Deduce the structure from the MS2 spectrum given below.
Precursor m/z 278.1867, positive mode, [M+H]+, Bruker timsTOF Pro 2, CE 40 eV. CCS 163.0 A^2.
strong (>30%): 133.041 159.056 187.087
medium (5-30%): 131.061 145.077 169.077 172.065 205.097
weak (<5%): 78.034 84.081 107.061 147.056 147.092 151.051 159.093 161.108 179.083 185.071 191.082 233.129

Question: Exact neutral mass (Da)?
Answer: 277.1790
Question: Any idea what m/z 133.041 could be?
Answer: C7H5N2O+
Question: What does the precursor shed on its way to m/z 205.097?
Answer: C4H11N
Question: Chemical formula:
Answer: C15H23N3O2
Question: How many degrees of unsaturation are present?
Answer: 6
Question: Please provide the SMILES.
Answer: N(C)(C)C1CCCN(c2ccncc2C(=O)OCC)C1
